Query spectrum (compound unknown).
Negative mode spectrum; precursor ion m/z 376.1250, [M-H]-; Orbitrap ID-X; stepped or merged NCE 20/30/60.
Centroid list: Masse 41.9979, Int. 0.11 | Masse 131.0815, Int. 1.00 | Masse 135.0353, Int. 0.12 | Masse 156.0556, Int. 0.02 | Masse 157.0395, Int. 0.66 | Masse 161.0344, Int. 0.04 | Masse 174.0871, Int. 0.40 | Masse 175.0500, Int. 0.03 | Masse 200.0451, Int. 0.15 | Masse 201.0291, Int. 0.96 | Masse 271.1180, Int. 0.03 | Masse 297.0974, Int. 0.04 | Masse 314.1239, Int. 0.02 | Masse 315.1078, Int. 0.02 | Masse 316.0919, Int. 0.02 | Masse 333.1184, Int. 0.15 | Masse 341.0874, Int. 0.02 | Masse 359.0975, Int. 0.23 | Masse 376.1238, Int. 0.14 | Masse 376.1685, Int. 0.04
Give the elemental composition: C16H19N5O6. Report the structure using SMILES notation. NC(=O)NCCCC(NC(=O)Cn1c(=O)[nH]c2ccccc2c1=O)C(=O)O.
